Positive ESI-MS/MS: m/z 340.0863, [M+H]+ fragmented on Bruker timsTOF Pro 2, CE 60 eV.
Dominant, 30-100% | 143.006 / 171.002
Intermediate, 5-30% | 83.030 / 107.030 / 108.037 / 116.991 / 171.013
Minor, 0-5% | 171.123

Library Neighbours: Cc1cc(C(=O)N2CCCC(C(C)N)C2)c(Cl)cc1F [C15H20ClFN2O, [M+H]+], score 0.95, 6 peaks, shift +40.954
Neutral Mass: 339.0786
Formula: C15H15ClFN3O3
Groups: amide; imide; urea; benzene ring; piperidine; aryl fluoride; aryl chloride
Smiles: Cc1cc(C(=O)N2CCCC3(C2)NC(=O)NC3=O)c(Cl)cc1F
